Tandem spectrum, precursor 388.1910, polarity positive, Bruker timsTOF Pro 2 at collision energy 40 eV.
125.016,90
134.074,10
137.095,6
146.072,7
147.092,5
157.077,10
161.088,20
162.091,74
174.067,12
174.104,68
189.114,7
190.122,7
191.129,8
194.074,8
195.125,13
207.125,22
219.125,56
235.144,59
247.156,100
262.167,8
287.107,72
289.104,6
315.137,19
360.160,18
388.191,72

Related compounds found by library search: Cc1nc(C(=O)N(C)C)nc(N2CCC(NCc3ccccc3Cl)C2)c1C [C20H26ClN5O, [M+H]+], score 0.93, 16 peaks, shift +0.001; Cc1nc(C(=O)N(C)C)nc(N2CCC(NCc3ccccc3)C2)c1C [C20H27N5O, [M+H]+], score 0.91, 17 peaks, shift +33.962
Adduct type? [M+H]+
Monoisotopic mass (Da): 387.1826
Predicted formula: C20H26ClN5O
Give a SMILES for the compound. Cc1nc(C(=O)N(C)C)nc(N2CCC(NCc3cccc(Cl)c3)C2)c1C
Compound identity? 4-[(3R)-3-{[(3-chlorophenyl)methyl]amino}pyrrolidin-1-yl]-N,N,5,6-tetramethylpyrimidine-2-carboxamide
